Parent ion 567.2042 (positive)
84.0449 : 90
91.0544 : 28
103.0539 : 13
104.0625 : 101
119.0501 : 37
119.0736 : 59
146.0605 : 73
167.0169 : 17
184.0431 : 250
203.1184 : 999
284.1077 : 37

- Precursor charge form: [2M+H]+
- Chemical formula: C12H17N3O3S
- Major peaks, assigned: 203.1184 C12H15N2O+; 184.0431 C8H10NO2S+; 104.0625 C8H8+
- Chemical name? N-{[4-(sulfamoylmethyl)phenyl]methyl}azetidine-1-carboxamide
- Can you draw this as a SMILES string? NS(=O)(=O)Cc1ccc(CNC(=O)N2CCC2)cc1
- Instrument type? Bruker timsTOF Pro 2
- CE: 60 eV
- Collision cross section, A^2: 212.8
